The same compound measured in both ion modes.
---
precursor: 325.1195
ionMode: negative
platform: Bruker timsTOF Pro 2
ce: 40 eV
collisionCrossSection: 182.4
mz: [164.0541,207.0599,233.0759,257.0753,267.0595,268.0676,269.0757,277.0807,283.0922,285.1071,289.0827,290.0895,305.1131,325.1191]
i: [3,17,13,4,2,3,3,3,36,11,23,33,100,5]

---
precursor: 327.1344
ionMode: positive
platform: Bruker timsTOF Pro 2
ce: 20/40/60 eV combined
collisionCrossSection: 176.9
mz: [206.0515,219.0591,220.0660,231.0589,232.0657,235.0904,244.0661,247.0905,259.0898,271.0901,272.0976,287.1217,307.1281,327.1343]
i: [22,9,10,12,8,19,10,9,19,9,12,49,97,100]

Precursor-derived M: 326.1268 from 325.1195 as [M-H]-, 326.1271 from 327.1344 as [M+H]+.
Formula	C16H20F2N2OS
Fragments	from the [M+H]+ precursor, 307.1281 C16H20FN2OS+, 287.1217 C16H19N2OS+, 259.0898 C14H15N2OS+, 235.0904 C12H15N2OS+, 206.0515 C10H10N2OS+
Smiles	CC(C)(C)c1cc2c(=O)[nH]c(C3CCCC(F)(F)C3)nc2s1
